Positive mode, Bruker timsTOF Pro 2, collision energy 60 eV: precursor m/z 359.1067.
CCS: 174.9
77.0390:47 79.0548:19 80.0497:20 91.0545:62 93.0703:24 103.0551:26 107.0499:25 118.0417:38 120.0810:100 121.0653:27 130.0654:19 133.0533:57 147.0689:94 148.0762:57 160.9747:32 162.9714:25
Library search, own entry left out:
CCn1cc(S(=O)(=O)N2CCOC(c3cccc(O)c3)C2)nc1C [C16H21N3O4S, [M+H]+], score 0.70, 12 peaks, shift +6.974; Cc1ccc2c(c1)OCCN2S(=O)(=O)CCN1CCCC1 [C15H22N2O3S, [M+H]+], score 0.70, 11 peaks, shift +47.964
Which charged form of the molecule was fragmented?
[M+H]+
Candidate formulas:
C10H18Cl2F2N8 (-1.5 ppm), C18H18N2O4S (+1.9 ppm), C10H14F4N6O4 (-5.1 ppm), C19H19FN2S2 (+5.7 ppm); 118 CHNOPSFCl formulas within 10 ppm
Which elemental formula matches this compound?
C18H18N2O4S
What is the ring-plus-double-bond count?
11
Canonical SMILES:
Cc1ccc2c(c1)OCCN2S(=O)(=O)c1ccc2c(c1)C(=O)NCC2
